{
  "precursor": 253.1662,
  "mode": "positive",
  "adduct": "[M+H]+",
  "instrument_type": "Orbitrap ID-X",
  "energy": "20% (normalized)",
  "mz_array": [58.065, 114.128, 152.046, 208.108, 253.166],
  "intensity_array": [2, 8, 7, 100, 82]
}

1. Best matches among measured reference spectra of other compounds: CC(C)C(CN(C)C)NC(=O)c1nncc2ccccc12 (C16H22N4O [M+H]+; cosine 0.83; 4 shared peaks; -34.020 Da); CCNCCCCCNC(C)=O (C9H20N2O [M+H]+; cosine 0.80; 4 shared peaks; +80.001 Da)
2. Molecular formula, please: C12H20N4O2
3. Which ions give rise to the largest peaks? 208.108 C10H14N3O2+, 152.046 C6H6N3O2+, 114.128 C7H16N+
4. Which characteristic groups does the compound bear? carboxylic acid; tertiary amine; pyrimidine
5. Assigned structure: CN(C)CC(C)(C)CNc1ncc(C(=O)O)cn1
